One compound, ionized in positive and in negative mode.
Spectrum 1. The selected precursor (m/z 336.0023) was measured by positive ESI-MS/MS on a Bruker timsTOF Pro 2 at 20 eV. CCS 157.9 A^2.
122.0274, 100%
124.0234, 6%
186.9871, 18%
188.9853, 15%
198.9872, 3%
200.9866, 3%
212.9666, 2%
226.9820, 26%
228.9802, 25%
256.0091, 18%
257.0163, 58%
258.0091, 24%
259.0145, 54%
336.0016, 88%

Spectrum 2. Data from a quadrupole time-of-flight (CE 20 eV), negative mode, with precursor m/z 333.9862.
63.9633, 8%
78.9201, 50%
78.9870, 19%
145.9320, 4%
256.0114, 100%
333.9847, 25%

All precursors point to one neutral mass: 334.9950 from 336.0023 as [M+H]+, 334.9935 from 333.9862 as [M-H]-.
1. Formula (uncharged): C10H14BrN3O3S
2. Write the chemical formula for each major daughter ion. from the [M-H]- precursor, 256.0114 C9H11BrN3O-; 78.9870 CH3O2S-; 78.9201 Br-; 63.9633 O2S-
3. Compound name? N-(3-bromo-4-methylpyridin-2-yl)-2-(N-methylmethanesulfonamido)acetamide
4. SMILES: Cc1ccnc(NC(=O)CN(C)S(C)(=O)=O)c1Br
